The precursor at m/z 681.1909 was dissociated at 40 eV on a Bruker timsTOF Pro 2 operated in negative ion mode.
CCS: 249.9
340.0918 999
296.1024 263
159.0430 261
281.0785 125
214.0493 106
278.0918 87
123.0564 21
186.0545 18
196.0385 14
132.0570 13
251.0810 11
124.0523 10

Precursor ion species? [2M-H]-
State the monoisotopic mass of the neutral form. 341.0987
Assigned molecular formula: C15H14F3N3O3
Write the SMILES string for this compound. n1ccc(C(=O)N(CC(=O)O)Cc2ccc(C(F)(F)F)cc2)n1C
